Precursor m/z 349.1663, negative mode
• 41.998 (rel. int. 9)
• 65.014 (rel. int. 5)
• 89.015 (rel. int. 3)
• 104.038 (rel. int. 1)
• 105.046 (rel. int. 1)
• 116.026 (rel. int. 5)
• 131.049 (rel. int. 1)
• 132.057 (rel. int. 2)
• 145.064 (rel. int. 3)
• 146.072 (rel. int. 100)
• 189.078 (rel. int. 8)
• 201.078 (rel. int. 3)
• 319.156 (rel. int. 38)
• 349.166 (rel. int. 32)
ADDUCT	[M-H]-
FORMULA	C20H22N4O2
RDBE	12
SMILES	Cc1cc(C(=O)N2CCC(CO)(c3ccccc3)C2)c2c(C)[nH]nc2n1
INSTRUMENT	Orbitrap ID-X, MSn scans merged into one pseudo-MS2
COLLISION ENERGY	merged NCE 20/30/40/60
